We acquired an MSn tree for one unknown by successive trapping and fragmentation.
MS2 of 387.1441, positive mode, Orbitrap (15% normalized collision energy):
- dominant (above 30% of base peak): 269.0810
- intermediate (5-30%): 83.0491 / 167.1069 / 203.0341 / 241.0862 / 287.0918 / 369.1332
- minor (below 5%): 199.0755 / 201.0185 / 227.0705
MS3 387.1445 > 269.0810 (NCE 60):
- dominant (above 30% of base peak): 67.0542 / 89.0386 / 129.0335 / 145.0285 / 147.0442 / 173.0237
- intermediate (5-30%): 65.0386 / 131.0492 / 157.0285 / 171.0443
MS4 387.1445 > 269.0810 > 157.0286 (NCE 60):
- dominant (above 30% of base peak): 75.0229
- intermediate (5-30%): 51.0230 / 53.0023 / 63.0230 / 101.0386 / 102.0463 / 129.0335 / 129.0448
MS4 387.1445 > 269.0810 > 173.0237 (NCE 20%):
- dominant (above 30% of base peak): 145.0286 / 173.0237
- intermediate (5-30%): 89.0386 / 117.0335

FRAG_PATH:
C21H23O7+ -(C5H10O3)-> C16H13O4+ -(C6H8O2)-> C10H5O2+
C21H23O7+ -(C5H10O3)-> C16H13O4+ -(C6H8O)-> C10H5O3+
1. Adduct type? [M+H]+
2. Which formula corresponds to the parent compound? C21H22O7
3. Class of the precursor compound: Coumarins and derivatives / Furanocoumarins
4. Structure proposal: CC=C(C)C(=O)OC(COc1c2occc2cc2ccc(=O)oc12)C(C)(C)O
5. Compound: Tomasin
